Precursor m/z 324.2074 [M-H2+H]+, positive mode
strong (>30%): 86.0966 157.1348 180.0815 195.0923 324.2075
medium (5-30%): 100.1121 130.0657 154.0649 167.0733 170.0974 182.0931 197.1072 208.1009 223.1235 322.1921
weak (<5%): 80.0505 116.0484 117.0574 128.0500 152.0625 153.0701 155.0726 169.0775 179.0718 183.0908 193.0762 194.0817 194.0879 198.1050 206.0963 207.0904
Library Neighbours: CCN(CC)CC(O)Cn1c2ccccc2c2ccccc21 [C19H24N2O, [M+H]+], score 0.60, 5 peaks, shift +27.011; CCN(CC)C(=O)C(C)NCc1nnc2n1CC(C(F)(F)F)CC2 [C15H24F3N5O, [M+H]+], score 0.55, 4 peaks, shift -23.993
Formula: C20H27N3O
Fragments: 223.1235 C15H15N2+; 195.0923 C13H11N2+; 180.0815 C13H10N+; 157.1348 C8H17N2O+; 86.0966 C5H12N+
Smiles: CC(C)CNC(=O)C(C)N1CC=C(c2c[nH]c3ccccc23)CC1
Instrument: Bruker timsTOF Pro 2
Collision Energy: stepped 20/40/60 eV
Ccs: 186.6
